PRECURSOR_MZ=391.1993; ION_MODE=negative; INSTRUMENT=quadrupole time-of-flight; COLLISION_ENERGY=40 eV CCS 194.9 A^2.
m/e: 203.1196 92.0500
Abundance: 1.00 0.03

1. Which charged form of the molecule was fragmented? [M+HCOO]-
2. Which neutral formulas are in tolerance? C18H26N4O3 (+1.8 ppm), C12H28F2N4O5 (-4.9 ppm), C18H29ClF2N2 (+6.8 ppm), C16H25F3N4O (+8.8 ppm); 28 CHNOPSFCl formulas within 10 ppm
3. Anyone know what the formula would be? C18H26N4O3
4. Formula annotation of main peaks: 203.1196 C12H15N2O-
5. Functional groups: amide; urea; benzene ring; piperidine
6. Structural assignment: CC(NC(=O)N1CCC(C(=O)Nc2ccccc2)CC1)C(=O)N(C)C
